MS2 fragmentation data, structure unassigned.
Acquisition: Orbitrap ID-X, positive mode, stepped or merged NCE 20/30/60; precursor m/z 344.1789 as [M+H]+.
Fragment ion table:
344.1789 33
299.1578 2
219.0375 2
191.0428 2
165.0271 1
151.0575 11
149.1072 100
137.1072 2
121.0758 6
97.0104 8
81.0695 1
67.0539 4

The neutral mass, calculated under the [M+H]+ assumption, is 344.1789 - 1.0073 = 343.1716 Da.
Exam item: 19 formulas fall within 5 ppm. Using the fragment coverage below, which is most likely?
C11H21N9O4 -0.1 ppm, 91%
C19H25N3OS -0.6 ppm, 97%
C12H22FN9S +3.9 ppm, 96%
C16H26FN3O2S -3.9 ppm, 97%
C14H20F3N7 -4.7 ppm, 82%
Explained-intensity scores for C19H25N3OS and C16H26FN3O2S are indistinguishable; the molecular formula is C19H25N3OS (-0.6 ppm, RDBE 9).
What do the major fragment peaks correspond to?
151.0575 C9H11S+, loss of C10H15N3O
149.1072 C9H13N2+, loss of C10H13NOS
121.0758 C7H9N2+, loss of C12H17NOS
97.0104 C5H5S+, loss of C14H21N3O
67.0539 C5H7+, loss of C14H19N3OS
Fragment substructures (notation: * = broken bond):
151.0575 *C1(c2cccs2)CCCC1
149.1072 *Cc1nn(C)c2c1CCCC2
121.0758 *c1nn(*)c2c1CCCC2
67.0539 *C1(*)CCCC1
Our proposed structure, Cn1nc(CNC(=O)C2(c3cccs3)CCCC2)c2c1CCCC2, matches the formula C19H25N3OS.
